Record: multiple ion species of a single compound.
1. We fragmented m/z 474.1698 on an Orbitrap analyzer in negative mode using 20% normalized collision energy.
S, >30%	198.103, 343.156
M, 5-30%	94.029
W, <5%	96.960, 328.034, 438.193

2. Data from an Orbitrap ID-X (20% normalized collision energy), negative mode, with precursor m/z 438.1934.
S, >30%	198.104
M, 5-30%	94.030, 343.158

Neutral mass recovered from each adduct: 439.2004 from 474.1698 as [M+Cl]-; 439.2007 from 438.1934 as [M-H]-.
1. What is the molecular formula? C26H25N5O2
2. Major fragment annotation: from the [M-H]- precursor, 198.104 C12H12N3-; 94.030 C5H4NO-
3. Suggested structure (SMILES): O=C(Nc1cc(C2CC2)nn1-c1ccccc1)NC(Cn1ccccc1=O)c1ccccc1
